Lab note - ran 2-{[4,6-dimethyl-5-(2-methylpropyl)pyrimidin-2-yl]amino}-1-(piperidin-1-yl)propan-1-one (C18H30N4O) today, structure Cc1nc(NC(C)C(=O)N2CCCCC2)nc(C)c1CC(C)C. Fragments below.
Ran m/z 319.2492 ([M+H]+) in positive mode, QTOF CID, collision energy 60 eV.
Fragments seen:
{"peaks": [[163.111, 100], [162.103, 50], [206.166, 42], [122.084, 10], [121.077, 7], [94.066, 4], [136.087, 3], [96.081, 3], [107.061, 3], [148.087, 3], [95.070, 2]]}
CCS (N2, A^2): 184.1
